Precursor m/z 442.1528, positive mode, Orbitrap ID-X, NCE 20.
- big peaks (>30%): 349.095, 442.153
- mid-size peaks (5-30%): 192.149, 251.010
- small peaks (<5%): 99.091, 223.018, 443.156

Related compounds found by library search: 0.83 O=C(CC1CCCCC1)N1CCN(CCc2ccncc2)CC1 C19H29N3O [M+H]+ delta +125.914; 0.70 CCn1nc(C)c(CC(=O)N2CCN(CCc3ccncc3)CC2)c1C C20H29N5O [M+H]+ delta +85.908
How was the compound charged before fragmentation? [M+H]+
Candidate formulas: C23H24ClN3O4 (0.0 ppm), C15H26Cl2FN7O3 (-0.7 ppm), C12H26ClF2N5O8 (+3.9 ppm); 107 CHNOPSFCl formulas within 5 ppm
Candidate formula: C23H24ClN3O4
Parent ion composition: C23H25ClN3O4+
What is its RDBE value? 13
What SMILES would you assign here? o1c(=O)c(CC(=O)N2CCN(CCc3ccccn3)CC2)c(C)c2cc(Cl)c(O)cc12
